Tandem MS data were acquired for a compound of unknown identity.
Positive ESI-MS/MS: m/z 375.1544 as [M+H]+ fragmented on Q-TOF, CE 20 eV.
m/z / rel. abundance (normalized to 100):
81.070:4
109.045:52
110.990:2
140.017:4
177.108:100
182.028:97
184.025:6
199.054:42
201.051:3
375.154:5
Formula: C20H23FN2O2S
Smiles: N(CCC(=O)NC(c1ccc(F)cc1)C1CCCC1)C(=O)c1cccs1
